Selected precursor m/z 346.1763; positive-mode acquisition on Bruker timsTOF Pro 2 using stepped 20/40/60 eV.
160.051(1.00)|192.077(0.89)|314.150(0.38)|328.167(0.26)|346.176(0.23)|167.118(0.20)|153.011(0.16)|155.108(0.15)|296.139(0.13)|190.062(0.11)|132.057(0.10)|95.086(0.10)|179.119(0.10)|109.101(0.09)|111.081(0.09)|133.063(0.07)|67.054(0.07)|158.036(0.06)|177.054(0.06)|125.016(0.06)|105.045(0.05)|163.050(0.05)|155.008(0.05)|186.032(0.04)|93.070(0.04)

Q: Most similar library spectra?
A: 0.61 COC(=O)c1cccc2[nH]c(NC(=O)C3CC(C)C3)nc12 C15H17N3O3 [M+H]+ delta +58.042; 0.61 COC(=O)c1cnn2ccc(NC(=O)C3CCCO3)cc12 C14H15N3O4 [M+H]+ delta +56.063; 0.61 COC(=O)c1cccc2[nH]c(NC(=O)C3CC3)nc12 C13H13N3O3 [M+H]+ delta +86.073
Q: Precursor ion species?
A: [M+H]+
Q: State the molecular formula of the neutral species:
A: C18H23N3O4
Q: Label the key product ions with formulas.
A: 328.167 C18H22N3O3+; 314.150 C17H20N3O3+; 192.077 C9H10N3O2+; 160.051 C8H6N3O+; 155.108 C9H15O2+
Q: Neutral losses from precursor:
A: H2O (water) to 328.167; CH4O (methanol) to 314.150
Q: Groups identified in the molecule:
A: ester, amide, methoxy, pyridine, pyrazole
Q: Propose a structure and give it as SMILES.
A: CCC1CC(CC(=O)Nc2ccn3ncc(C(=O)OC)c3c2)CCO1
